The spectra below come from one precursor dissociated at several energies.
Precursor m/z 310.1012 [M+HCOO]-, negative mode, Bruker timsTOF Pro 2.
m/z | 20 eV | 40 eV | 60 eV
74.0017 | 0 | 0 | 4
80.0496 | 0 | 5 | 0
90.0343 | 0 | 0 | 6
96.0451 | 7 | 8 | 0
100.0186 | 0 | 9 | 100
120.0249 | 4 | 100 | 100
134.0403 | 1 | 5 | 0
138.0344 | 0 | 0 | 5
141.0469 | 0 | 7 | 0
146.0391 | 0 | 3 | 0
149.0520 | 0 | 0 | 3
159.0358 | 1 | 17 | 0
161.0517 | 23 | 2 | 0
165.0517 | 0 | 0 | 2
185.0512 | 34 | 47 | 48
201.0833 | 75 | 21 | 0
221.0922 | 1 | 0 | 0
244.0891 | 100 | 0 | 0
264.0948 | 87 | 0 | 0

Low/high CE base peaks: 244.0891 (C13H11FN3O-) / 120.0249 (C7H3FN-).
FRAGMENTS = 264.0948 C13H12F2N3O-; 244.0891 C13H11FN3O-; 201.0833 C12H10FN2-; 185.0512 C11H6FN2-; 161.0517 C9H6FN2-; 159.0358 C9H4FN2-; 120.0249 C7H3FN-; 100.0186 C7H2N-
FORMULA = C13H13F2N3O
SMILES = N#Cc1cc(CN2CC(F)CC2C(N)=O)ccc1F
